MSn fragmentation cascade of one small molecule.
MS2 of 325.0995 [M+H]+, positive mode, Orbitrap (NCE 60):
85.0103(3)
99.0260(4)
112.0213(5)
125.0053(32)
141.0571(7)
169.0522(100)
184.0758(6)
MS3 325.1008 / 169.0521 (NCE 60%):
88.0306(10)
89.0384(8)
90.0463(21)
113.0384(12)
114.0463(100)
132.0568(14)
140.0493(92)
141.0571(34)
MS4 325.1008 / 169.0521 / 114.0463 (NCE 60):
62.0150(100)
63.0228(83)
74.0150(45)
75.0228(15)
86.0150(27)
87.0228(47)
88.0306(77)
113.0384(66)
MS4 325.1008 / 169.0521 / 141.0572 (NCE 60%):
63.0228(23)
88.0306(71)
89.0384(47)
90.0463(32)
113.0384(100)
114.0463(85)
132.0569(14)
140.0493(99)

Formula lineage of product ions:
C18H17N2O2S+, minus C7H10NOS gives C11H7NO+, minus C2HNO gives C9H6+
C18H17N2O2S+, minus C7H10NOS gives C11H7NO+, minus CO gives C10H7N+
Formula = C18H16N2O2S
Smiles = COc1ccc(C=NNC(=O)c2sccc2C)c2ccccc12
